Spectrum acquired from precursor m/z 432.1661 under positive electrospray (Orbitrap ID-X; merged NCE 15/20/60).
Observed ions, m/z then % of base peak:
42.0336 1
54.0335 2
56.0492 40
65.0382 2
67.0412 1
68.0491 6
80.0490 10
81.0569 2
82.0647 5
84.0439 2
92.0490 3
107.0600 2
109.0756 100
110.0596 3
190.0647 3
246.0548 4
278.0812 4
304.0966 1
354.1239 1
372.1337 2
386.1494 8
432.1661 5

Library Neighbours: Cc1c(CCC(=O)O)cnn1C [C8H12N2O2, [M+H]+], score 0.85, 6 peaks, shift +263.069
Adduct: [M+H]+
Candidate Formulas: C14H31FN5O3PS2 (-0.4 ppm), C14H27ClFN5O7 (+1.2 ppm), C23H21N5O4 (-1.2 ppm), C25H28Cl2FN (+1.3 ppm), C18H30ClN5OS2 (+1.8 ppm); 83 CHNOPSFCl formulas within 5 ppm
Formula: C23H21N5O4
Fragments: 246.0548 C16H8NO2+, 68.0491 C4H6N+, 56.0492 C3H6N+
Smiles: COC(=O)c1cccc(C#Cc2cccc(NC(=O)N3CCn4nnc(CO)c4C3)c2)c1
